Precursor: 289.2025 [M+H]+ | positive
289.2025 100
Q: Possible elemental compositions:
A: C16H24N4O (+0.7 ppm), C16H32S2 (+2.4 ppm), C13H25FN4O2 (-3.2 ppm)
Q: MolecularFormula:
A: C16H24N4O
Q: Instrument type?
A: Orbitrap ID-X
Q: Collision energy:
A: NCE 20%
